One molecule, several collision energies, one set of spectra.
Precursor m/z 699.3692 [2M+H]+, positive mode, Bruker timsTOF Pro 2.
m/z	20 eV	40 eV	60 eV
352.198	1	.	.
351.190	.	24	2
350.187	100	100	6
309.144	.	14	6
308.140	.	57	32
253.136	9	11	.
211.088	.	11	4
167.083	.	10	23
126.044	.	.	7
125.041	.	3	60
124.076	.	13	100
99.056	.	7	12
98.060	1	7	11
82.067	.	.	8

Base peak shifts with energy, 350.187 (C18H25FN3O3+) first, then 124.076 (C7H10NO+) at the top of the ramp.
Question: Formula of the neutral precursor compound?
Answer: C18H24FN3O3
Question: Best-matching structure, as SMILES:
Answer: Cc1noc(C)c1C(C)NC(=O)NCc1ccc(OC(C)C)c(F)c1
